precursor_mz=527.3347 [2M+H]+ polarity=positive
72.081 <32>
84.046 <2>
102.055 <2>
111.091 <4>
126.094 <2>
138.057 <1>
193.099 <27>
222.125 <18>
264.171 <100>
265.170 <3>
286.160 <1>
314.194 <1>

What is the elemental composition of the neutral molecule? C14H21N3O2. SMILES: CC(C)N1CC(C(=O)N(CCC#N)C2CC2)CC1=O. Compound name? N-(2-cyanoethyl)-N-cyclopropyl-5-oxo-1-(propan-2-yl)pyrrolidine-3-carboxamide. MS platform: Bruker timsTOF Pro 2. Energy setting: 40 eV. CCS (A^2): 227.7.
